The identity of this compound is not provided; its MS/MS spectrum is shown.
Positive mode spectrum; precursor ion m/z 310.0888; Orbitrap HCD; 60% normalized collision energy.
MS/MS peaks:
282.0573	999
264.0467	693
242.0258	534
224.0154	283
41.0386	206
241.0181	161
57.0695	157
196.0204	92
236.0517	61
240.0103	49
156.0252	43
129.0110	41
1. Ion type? [M+H]+
2. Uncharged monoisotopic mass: 309.0813
3. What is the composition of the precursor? C15H14F2NO4+
4. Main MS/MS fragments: 282.0573 C13H10F2NO4+; 264.0467 C13H8F2NO3+; 241.0181 C10H5F2NO4+; 240.0103 C10H4F2NO4+; 236.0517 C12H8F2NO2+; 224.0154 C10H4F2NO3+; 196.0204 C9H4F2NO2+; 41.0386 C3H5+
5. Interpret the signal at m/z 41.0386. C3H5+
6. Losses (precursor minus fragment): C2H4 (ethylene) to 282.0573; C2H6O (ethanol) to 264.0467; C3H6O2 (C3H6O2 (methyl acetate or propionic acid)) to 236.0517
7. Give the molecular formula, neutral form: C15H13F2NO4
8. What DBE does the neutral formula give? 9
9. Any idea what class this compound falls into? Organoheterocyclic compounds > Quinolines and derivatives > Quinolones and derivatives
10. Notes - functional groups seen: ester; benzene ring; pyridine; aryl fluoride
11. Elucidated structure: CCOC(=O)c1cn2c3c(c(F)c(F)cc3c1=O)OCC2C
